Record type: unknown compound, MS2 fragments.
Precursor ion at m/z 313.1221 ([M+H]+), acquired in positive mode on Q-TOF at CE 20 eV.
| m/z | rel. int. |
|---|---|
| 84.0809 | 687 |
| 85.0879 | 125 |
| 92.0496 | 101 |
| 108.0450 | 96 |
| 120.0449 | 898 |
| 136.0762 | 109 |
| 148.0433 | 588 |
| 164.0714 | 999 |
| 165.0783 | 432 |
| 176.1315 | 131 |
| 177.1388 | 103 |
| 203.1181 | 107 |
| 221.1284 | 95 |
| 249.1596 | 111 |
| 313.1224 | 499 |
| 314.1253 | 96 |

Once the [M+H]+ adduct is accounted for, M = 313.1221 - 1.0073 = 312.1148 Da.
50 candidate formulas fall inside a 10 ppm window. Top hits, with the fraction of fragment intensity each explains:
C12H14F2N6O2 +0.6 ppm, 91%
C13H18FN4O2P -1.0 ppm, 93%
C14H20N2O4S +1.4 ppm, 95%
C14H18ClFN4O -1.6 ppm, 91%
Candidate C14H20N2O4S preferred (+1.4 ppm, RDBE 6); candidates such as C13H18FN4O2P achieve the same coverage only with more heteroatom kinds.
Reading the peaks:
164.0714 C9H10NO2+, loss of C5H11NO2S
148.0433 C5H10NO2S+, loss of C9H11NO2
136.0762 C8H10NO+, loss of C6H11NO3S
120.0449 C7H6NO+, loss of C7H15NO3S
84.0809 C5H10N+, loss of C9H11NO4S; tetrahydropyridinium (piperidine type)
Explained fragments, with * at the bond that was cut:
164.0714 *Nc1ccc(C(=O)OCC)cc1
148.0433 *S(=O)(=O)N1CCCCC1
120.0449 *Nc1ccc(C(*)=O)cc1
84.0809 *N1CCCCC1
In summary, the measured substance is CCOC(=O)c1ccc(NS(=O)(=O)N2CCCCC2)cc1, of composition C14H20N2O4S.
